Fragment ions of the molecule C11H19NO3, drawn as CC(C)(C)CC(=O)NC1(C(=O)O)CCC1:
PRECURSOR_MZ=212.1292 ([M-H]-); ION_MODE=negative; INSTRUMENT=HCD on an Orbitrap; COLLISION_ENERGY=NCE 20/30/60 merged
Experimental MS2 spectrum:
Medium, 5–30 %: [86.0245 [C3H4NO2-], 96.0453 [C5H6NO-], 97.0657 [C6H9O-], 140.1076 [C8H14NO-]]
Strong, > 30 %: [114.0556 [C5H8NO2-], 212.1287 [C11H18NO3-]]
